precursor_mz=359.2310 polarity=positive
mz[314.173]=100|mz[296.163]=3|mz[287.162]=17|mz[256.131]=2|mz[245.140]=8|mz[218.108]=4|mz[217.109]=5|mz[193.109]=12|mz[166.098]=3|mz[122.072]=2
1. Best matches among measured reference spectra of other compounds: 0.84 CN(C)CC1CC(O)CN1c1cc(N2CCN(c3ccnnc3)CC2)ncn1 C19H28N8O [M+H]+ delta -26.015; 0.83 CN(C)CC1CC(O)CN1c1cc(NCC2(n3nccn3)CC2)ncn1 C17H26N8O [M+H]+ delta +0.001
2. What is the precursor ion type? [M+H]+
3. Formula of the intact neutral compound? C17H26N8O
4. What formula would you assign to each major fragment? 314.173 C15H20N7O+; 245.140 C13H17N4O+; 217.109 C11H13N4O+; 193.109 C9H13N4O+; 166.098 C8H12N3O+
5. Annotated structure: CN(C)CC1CC(O)CN1c1cc(NCC2(n3cncn3)CC2)ncn1
6. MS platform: Bruker timsTOF Pro 2
7. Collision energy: 40 eV
8. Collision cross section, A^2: 183.5
